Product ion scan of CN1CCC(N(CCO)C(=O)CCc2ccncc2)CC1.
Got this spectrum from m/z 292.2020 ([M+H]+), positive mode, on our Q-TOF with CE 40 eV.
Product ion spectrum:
strong (>30%): 98.0969 [C6H12N+] 106.0657 [C7H8N+]
medium (5-30%): 70.0661 [C4H8N+] 96.0810 [C6H10N+]
weak (<5%): 83.0740 [C5H9N+]
